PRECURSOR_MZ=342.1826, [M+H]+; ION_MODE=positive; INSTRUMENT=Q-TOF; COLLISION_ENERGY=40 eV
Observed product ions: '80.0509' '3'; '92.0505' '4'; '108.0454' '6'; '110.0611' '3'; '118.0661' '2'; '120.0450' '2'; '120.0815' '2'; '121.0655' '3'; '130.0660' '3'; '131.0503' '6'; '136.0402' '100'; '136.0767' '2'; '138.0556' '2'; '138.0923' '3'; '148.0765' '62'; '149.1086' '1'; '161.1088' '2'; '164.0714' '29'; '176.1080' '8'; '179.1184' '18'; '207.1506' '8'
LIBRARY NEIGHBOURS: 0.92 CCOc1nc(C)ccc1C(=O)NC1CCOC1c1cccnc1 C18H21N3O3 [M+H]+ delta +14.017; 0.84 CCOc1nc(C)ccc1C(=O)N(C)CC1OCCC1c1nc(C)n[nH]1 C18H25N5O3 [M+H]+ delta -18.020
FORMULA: C19H23N3O3
FRAGMENTS: 164.0714 C9H10NO2+, 148.0765 C9H10NO+, 136.0402 C7H6NO2+
GROUPS: amide, pyridine
SMILES: CCOc1nc(C)ccc1C(=O)N(C)C1CCOC1c1cccnc1
